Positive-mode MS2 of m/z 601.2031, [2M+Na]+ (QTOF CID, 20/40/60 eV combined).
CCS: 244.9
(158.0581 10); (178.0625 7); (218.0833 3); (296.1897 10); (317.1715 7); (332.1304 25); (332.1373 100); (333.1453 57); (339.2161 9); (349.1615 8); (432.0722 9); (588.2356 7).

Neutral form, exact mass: 289.1063. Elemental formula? C14H15N3O4. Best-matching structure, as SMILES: COC(=O)c1cnn2ccc(NC(=O)C3CCCO3)cc12.
